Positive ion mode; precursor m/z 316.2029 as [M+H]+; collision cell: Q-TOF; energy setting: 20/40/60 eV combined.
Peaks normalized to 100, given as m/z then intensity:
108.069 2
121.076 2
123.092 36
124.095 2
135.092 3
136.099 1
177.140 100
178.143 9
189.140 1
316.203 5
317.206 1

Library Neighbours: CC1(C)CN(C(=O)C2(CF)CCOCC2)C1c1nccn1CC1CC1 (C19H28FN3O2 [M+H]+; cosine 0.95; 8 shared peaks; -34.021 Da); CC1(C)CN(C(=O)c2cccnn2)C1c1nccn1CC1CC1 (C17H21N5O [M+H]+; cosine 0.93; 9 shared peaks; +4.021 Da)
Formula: C18H25N3O2
Fragments: 177.140 C11H17N2+; 123.092 C7H11N2+
Smiles: C#CCOCCC(=O)N1CC(C)(C)C1c1nccn1CC1CC1
